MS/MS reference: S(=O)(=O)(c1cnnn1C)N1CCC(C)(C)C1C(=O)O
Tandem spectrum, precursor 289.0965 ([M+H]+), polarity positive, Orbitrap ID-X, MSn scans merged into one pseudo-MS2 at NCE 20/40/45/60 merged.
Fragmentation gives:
'54.034': 14 | '68.049': 6 | '80.050': 3 | '82.040': 22 | '82.065': 14 | '83.047': 21
'83.073': 9 | '84.055': 16 | '96.081': 8 | '98.096': 41 | '175.028': 5 | '289.097': 100
